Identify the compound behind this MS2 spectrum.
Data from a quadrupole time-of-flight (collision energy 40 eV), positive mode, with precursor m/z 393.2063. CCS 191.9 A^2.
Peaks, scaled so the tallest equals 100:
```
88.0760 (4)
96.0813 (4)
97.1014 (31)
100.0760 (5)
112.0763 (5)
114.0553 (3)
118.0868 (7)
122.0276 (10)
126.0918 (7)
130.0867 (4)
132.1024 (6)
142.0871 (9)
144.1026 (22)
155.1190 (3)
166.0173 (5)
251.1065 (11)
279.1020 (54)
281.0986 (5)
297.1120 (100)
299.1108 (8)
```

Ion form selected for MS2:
[M+H]+
Which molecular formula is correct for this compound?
C17H32N2O6S
Give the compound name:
2-{N-[(4-{2-[(2-methylcyclohexyl)oxy]ethyl}morpholin-2-yl)methyl]methanesulfonamido}acetic acid
Annotation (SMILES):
CC1CCCCC1OCCN1CCOC(CN(CC(=O)O)S(C)(=O)=O)C1
